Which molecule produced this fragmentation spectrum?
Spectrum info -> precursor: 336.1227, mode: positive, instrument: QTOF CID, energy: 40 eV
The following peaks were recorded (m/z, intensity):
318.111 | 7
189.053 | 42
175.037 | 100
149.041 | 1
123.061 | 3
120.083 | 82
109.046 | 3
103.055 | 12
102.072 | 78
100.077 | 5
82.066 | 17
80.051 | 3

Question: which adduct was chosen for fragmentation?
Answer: [M+H]+
Question: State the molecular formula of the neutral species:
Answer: C15H17F4NO3
Question: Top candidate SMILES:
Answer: O=C(CCc1ccc(OC(F)(F)F)cc1)N1CC(F)CC1CO
